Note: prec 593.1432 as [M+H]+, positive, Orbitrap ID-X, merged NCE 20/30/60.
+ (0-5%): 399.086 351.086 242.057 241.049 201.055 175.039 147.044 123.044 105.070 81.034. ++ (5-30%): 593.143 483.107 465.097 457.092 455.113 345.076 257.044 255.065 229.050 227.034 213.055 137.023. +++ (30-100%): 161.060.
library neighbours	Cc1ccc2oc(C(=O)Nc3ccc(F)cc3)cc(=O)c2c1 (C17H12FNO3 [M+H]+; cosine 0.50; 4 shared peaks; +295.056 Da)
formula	C34H24O10
fragments	483.107 C28H19O8+, 457.092 C26H17O8+, 257.044 C14H9O5+, 161.060 C10H9O2+, 137.023 C7H5O3+
class	Phenylpropanoids and polyketides > 2-arylbenzofuran flavonoids
smiles	CC12CC(c3ccc(O)cc3O1)C13OC1(c1ccc(O)cc1O)Oc1cc(-c4cc5ccc(O)cc5o4)cc(O)c1C3C2=O
name	Mulberrofuran q
reported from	Morus alba, Morus mongolica
